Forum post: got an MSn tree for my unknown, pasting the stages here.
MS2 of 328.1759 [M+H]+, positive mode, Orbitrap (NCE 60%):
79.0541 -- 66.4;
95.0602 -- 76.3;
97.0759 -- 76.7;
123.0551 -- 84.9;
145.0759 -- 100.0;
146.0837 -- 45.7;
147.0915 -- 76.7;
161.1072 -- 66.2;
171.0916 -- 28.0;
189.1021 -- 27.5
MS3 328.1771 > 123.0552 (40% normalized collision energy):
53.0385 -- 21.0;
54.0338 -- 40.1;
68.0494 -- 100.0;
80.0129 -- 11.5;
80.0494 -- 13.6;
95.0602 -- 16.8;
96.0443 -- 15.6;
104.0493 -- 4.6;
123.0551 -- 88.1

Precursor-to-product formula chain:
C17H22N5O2+ -(C11H15N3O)-> C6H7N2O+
- What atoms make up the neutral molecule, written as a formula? C17H21N5O2
- Translate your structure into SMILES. Cn1nccc1C12CCC(C1)C2C(=O)NCCc1cnc(=O)[nH]c1
